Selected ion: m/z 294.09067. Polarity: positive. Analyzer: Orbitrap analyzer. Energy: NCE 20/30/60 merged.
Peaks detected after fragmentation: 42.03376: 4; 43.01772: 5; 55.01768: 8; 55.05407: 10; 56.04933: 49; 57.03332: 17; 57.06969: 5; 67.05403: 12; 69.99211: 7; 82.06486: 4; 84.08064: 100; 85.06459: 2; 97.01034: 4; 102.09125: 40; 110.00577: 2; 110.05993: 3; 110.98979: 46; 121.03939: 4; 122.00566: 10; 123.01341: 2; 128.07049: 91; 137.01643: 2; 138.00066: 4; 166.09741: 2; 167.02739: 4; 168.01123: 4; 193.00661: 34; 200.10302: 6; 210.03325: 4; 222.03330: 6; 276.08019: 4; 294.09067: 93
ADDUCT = [M+H]+
FORMULA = C13H15N3O3S
SMILES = O=C(Nc1cc(-c2cccs2)on1)N1CCC(O)CC1
